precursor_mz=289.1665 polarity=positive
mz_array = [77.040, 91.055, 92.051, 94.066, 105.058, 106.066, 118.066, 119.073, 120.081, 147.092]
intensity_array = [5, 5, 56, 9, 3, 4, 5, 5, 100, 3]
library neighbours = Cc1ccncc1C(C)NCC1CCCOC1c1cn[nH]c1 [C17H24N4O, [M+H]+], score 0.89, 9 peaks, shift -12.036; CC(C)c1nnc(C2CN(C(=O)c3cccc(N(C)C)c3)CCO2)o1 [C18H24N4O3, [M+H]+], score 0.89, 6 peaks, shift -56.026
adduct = [M+H]+
candidate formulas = C7H22ClFN8O (+1.1 ppm), C15H20N4O2 (+2.1 ppm), C12H24ClF3N2 (+4.2 ppm), C14H25ClN2O2 (-4.3 ppm); 15 CHNOPSFCl formulas within 10 ppm
formula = C15H20N4O2
smiles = Cc1ccnc(C(C)N2CC(OCc3nc(C)no3)C2)c1
instrument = Bruker timsTOF Pro 2
collision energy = 60 eV
ccs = 169.9
